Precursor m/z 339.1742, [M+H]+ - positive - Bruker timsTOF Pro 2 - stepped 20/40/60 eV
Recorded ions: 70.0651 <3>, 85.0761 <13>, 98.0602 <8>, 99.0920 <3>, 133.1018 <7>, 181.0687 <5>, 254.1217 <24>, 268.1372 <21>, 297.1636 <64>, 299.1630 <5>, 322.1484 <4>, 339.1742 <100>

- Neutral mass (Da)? 338.1664
- What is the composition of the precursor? C17H27N2O3S+
- Which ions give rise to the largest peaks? 322.1484 C17H24NO3S+, 297.1636 C15H25N2O2S+, 268.1372 C14H22NO2S+, 254.1217 C13H20NO2S+, 181.0687 C10H13OS+, 133.1018 C10H13+, 98.0602 C5H8NO+, 85.0761 C4H9N2+
- The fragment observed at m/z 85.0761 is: C4H9N2+
- Neutral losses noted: H3N (ammonia) to 322.1484
- Identify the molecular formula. C17H26N2O3S
- Substructures: lactam, sulfone, tertiary amine, benzene ring
- Structure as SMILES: CC(C)(C)c1ccc(S(=O)(=O)CCN2CCNC(=O)CC2)cc1
